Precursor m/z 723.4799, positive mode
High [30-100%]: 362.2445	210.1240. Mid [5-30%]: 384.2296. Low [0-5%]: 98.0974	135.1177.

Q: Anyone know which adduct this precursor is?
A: [2M+H]+
Q: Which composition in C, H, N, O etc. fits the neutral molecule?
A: C20H31N3O3
Q: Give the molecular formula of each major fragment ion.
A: 362.2445 C20H32N3O3+; 210.1240 C10H16N3O2+; 135.1177 C10H15+; 98.0974 C6H12N+
Q: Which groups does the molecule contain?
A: amide, piperidine
Q: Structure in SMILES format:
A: CC1C(NC(=O)c2ccon2)CCCN1C(=O)CCCC1CCCCC1
Q: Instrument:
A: Bruker timsTOF Pro 2
Q: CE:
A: stepped 20/40/60 eV
Q: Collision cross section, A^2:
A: 283.2
